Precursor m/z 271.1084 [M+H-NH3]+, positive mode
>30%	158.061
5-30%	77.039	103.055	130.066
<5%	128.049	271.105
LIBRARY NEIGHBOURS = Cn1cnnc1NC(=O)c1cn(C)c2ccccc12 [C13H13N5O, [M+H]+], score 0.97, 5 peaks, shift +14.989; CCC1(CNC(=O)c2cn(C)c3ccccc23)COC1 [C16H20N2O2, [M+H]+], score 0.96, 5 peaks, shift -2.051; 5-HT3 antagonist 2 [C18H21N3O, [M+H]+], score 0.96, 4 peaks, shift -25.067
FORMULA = C15H17N3O3
FRAGMENTS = 158.061 C10H8NO+, 130.066 C9H8N+, 77.039 C6H5+
SMILES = Cn1cc(C(=O)N2CCOCC2C(N)=O)c2ccccc21
NAME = 4-(1-methyl-1H-indole-3-carbonyl)morpholine-3-carboxamide
INSTRUMENT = Bruker timsTOF Pro 2
COLLISION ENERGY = 20/40/60 eV combined
CCS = 158.5
